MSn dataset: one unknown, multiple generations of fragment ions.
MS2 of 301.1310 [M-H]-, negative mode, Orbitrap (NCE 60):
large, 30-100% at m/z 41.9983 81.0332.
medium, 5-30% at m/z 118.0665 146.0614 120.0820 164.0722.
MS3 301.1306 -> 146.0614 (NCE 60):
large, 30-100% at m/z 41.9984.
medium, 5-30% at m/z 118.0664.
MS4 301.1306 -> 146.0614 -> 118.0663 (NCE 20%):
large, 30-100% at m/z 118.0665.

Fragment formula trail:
C15H17N4O3- -(C6H9N3O2)-> C9H8NO- -(CO)-> C8H8N-
Empirical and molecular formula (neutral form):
C15H18N4O3
2D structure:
CCn1ccc(NC(=O)Nc2cccc(CCC(=O)O)c2)n1
